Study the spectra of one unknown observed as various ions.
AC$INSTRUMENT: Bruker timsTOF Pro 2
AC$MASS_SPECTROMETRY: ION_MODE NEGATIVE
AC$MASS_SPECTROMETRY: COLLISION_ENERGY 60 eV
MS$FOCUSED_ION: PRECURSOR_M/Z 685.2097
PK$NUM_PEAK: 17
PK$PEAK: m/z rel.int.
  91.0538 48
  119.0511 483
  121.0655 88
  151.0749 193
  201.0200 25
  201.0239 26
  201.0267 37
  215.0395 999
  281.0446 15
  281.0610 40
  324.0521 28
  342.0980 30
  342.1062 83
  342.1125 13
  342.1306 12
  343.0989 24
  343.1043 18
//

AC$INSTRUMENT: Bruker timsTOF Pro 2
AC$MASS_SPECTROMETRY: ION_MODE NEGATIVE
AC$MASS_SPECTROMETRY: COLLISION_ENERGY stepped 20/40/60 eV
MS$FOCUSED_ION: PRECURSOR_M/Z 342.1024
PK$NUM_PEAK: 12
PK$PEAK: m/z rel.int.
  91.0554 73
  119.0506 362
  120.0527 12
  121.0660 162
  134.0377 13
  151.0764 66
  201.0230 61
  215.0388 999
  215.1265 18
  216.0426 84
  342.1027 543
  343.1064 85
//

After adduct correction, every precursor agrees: 343.1085 from 685.2097 as [2M-H]-; 343.1097 from 342.1024 as [M-H]-.
formula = C15H21NO6S
fragments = from the [2M-H]- precursor, 215.0395 C9H11O4S-, 151.0749 C9H11O2-, 121.0655 C8H9O-, 119.0511 C8H7O-, 91.0538 C7H7-
smiles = COCc1ccc(OC)c(S(=O)(=O)N2CCCCC2C(=O)O)c1
name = 1-[2-methoxy-5-(methoxymethyl)benzenesulfonyl]piperidine-2-carboxylic acid
